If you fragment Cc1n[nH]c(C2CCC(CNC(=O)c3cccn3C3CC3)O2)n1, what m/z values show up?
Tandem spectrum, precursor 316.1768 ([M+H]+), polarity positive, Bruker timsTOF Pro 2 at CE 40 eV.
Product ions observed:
W, ≤ 5 %: 122.0718 [C6H8N3+] 209.1040 [C9H13N4O2+]. M, 5–30 %: 77.0391 [C6H5+] 79.0544 148.0877 [C8H10N3+] 166.0987 [C8H12N3O+]. S, > 30 %: 106.0655 [C7H8N+] 134.0606 [C8H8NO+].
